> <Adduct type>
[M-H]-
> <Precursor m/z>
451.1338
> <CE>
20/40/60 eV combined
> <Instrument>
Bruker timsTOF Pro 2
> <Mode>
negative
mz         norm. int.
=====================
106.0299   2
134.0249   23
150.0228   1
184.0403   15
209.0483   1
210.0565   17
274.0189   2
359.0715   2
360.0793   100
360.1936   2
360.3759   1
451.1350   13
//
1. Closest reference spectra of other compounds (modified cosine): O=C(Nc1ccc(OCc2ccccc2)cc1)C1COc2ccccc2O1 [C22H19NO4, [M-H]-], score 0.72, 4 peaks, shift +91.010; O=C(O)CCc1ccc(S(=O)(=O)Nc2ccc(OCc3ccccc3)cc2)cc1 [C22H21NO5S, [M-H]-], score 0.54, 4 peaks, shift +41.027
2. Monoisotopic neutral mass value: 452.1406
3. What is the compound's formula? C24H24N2O5S
4. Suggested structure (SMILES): O=C(Nc1ccc(OCc2ccccc2)cc1)c1cccc(S(=O)(=O)N2CCOCC2)c1
